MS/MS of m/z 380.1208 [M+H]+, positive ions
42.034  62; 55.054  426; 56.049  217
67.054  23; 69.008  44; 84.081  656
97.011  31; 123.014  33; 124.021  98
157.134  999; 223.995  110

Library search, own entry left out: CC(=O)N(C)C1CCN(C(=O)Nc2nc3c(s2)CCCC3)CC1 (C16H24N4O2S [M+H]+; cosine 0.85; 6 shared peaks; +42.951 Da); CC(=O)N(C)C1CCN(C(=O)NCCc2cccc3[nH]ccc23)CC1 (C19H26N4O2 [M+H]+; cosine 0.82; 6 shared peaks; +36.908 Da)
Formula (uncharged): C16H21N5O2S2
Diagnostic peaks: 84.081 = tetrahydropyridinium (piperidine type)
What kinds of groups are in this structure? amide, urea, piperidine, thiophene
Structure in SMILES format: CC(=O)N(C)C1CCN(C(=O)Nc2nc(-c3sccc3C)ns2)CC1
Instrument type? Orbitrap ID-X, MSn scans merged into one pseudo-MS2
CE: merged NCE 15/20/40/60
